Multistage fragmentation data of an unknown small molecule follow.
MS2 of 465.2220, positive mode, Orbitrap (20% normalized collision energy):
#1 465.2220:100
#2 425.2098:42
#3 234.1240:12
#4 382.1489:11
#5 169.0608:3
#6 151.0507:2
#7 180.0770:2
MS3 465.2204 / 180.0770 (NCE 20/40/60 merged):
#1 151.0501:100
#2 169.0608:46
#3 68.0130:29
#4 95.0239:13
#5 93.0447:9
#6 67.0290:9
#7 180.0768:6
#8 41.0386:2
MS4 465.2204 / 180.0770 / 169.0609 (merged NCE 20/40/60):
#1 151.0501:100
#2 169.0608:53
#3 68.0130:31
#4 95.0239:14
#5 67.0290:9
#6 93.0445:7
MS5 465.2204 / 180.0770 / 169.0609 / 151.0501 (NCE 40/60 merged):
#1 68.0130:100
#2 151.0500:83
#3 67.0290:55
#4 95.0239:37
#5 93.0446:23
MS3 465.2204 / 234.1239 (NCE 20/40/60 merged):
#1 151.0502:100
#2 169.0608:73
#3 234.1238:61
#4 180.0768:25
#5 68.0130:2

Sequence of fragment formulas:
C22H28F3N6O2+, minus C14H18F3N3 gives C8H10N3O2+
C22H28F3N6O2+, minus C10H12F3N3 gives C12H16N3O2+
Question: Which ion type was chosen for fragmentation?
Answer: [M+H]+
Question: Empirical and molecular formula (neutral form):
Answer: C22H27F3N6O2
Question: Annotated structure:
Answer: n1c(C(=O)N2CCC(N3CCN(c4ccc(C(F)(F)F)cn4)CC3)CC2)cc2n1CCCO2
